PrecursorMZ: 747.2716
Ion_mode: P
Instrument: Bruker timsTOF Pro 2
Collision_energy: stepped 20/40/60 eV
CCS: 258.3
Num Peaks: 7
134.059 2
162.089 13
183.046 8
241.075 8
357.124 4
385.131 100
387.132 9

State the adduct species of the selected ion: [2M+Na]+. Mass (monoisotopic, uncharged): 362.1413. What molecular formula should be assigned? C17H22N4O3S. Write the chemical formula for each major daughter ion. 183.046 C7H12NaO2S+, 162.089 C8H13NNaO+. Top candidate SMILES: O=C(Cn1cc(-c2ccccc2)nn1)NC1CCCCC1S(C)(=O)=O.
